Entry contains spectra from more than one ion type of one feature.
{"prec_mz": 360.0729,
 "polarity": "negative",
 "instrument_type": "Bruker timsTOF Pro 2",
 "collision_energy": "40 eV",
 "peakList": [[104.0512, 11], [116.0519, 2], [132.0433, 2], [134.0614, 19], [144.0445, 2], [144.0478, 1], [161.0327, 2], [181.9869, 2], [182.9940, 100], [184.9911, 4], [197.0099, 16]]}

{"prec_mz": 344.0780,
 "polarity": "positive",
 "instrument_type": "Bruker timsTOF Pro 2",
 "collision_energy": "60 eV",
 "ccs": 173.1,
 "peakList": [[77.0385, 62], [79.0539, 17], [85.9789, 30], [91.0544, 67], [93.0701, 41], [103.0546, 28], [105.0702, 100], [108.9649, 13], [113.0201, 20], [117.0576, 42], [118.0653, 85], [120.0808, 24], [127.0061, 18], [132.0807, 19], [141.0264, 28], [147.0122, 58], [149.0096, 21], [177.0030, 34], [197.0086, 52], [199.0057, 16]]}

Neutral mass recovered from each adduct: 361.0802 from 360.0729 as [M-H]-, 361.0813 from 344.0780 as [M+H-H2O]+.
Q: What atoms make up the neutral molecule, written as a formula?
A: C15H15ClF3N3O2
Q: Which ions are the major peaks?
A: from the [M+H-H2O]+ precursor, 147.0122 C5H5ClFN2+, 118.0653 C8H8N+, 105.0702 C8H9+, 91.0544 C7H7+, 77.0385 C6H5+
Q: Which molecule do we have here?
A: 2-[4-chloro-5-methyl-3-(trifluoromethyl)-1H-pyrazol-1-yl]-N-{[2-(hydroxymethyl)phenyl]methyl}acetamide
Q: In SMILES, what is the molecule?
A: Cc1c(Cl)c(C(F)(F)F)nn1CC(=O)NCc1ccccc1CO
